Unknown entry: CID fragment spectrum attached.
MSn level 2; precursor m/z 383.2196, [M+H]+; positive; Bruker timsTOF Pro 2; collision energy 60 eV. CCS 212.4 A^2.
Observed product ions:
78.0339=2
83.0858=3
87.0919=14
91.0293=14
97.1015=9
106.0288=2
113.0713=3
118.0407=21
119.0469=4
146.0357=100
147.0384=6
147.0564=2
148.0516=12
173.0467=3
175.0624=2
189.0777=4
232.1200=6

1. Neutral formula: C20H26N6O2
2. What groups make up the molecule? amide, pyridine, piperazine
3. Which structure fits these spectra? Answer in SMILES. O=C(CC1CCCCC1)N1CCN(C(=O)c2ccc(-n3cncn3)nc2)CC1
